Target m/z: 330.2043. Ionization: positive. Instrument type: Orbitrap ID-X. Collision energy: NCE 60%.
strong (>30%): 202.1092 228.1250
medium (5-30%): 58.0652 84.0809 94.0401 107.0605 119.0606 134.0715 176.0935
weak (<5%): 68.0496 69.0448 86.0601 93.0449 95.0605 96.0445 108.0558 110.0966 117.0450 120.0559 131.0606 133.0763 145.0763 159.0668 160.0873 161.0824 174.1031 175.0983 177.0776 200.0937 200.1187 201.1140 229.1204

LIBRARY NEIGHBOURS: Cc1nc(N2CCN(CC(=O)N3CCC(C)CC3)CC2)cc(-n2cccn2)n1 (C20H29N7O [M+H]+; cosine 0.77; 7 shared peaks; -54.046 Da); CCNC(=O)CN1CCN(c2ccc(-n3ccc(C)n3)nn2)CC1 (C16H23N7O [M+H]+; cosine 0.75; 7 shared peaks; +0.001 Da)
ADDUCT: [M+H]+
CANDIDATE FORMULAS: C13H24FN7O2 (-1.6 ppm), C16H23N7O (+1.9 ppm), C15H27F4NO2 (-2.3 ppm), C15H28ClN5O (-3.7 ppm), C21H25F2N (+4.6 ppm); 9 CHNOPSFCl formulas within 5 ppm
FORMULA: C16H23N7O
PRECURSOR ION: C16H24N7O+
FRAGMENTS: 228.1250 C12H14N5+, 202.1092 C10H12N5+, 84.0809 C5H10N+
GROUPS: amide, tertiary amine, piperazine, pyrazole, pyrimidine
SMILES: Cc1cc(-n2cccn2)nc(N2CCN(C(C)(C)C(N)=O)CC2)n1
